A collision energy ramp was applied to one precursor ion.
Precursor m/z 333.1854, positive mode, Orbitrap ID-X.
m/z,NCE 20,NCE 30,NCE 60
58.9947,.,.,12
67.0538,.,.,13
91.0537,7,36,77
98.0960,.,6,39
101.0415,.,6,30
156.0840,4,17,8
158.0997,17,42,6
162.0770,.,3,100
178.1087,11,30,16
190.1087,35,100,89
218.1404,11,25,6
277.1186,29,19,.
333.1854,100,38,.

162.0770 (C7H8N5+) becomes the base peak at high energy, while 333.1854 (C16H25N6S+) holds that role at low energy.
1. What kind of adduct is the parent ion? [M+H]+
2. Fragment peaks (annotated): 218.1404 C11H16N5+, 190.1087 C9H12N5+, 178.1087 C8H12N5+, 162.0770 C7H8N5+, 158.0997 C8H16NS+, 156.0840 C8H14NS+, 101.0415 C5H9S+, 98.0960 C6H12N+
3. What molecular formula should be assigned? C16H24N6S
4. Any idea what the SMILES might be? Cn1cnc2c(N3CCCN(C4CCSCC4)CC3)ncnc21
